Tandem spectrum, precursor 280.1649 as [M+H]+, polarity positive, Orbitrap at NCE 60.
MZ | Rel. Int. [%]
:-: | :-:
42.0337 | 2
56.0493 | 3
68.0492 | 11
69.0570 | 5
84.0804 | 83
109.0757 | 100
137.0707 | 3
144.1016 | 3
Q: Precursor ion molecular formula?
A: C14H22N3O3+
Q: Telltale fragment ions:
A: 84.0804 = tetrahydropyridinium (piperidine type)
Q: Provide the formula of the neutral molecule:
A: C14H21N3O3
Q: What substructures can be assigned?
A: carboxylic acid, amide, piperidine, pyrazole
Q: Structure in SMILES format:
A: Cc1n[nH]c(C)c1CC(=O)N1CCCCC1CC(=O)O
